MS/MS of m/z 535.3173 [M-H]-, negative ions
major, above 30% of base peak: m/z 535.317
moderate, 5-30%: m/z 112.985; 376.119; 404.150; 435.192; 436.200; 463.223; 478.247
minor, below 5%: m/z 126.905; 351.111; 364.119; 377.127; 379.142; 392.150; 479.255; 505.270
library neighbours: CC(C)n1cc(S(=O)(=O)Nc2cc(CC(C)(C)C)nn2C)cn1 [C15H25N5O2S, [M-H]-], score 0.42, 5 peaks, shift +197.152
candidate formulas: C27H50ClF5S (+0.7 ppm), C26H45N6O4P (+1.1 ppm), C33H45FN2OS (+1.7 ppm), C19H43F3N8O6 (-2.2 ppm), C33H40N6O (-3.3 ppm); 84 CHNOPSFCl formulas within 5 ppm
formula: C33H40N6O
class: Phenylbenzimidazoles
smiles: CN1CCN(c2ccc3nc(-c4ccc5nc(-c6cc(C(C)(C)C)c(O)c(C(C)(C)C)c6)[nH]c5c4)[nH]c3c2)CC1
instrument: Orbitrap ID-X, MSn scans merged into one pseudo-MS2
collision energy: merged NCE 20/40/60
